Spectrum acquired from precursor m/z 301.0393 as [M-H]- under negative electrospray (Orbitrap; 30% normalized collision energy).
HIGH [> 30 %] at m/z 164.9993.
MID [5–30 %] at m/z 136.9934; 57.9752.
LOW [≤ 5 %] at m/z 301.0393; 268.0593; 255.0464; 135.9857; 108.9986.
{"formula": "C13H10N4O3S", "smiles": "c1cc(CSc2n[nH]c(-c3ccco3)n2)ccc1[N+](=O)[O-]"}
